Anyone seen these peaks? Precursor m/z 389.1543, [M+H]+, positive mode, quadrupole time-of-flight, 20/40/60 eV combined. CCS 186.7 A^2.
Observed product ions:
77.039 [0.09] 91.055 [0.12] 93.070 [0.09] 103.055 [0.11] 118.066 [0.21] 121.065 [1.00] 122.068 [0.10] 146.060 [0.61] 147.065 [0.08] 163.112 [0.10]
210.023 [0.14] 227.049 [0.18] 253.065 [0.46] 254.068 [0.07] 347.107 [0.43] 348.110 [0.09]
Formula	C20H24N2O4S
Smiles	CC(C)Oc1ccc(C(C)NS(=O)(=O)c2ccc3c(c2)C(=O)NCC3)cc1
